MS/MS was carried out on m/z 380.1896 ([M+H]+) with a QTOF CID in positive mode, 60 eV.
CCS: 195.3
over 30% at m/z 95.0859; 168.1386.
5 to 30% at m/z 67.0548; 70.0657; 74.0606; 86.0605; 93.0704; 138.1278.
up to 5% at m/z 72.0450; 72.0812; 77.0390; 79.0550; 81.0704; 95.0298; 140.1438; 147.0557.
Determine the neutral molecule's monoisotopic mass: 379.1820. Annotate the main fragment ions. 168.1386 C10H18NO+; 95.0859 C7H11+; 86.0605 C4H8NO+. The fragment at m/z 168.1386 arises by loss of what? C8H6F2N4O. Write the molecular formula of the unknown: C18H23F2N5O2. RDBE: 9. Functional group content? tertiary amine, benzene ring, morpholine. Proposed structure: FC(F)Oc1ccc(-n2nnnc2CN2CCOC3(CCCCC3)C2)cc1. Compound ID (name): 4-({1-[4-(difluoromethoxy)phenyl]-1H-1,2,3,4-tetrazol-5-yl}methyl)-1-oxa-4-azaspiro[5.5]undecane.
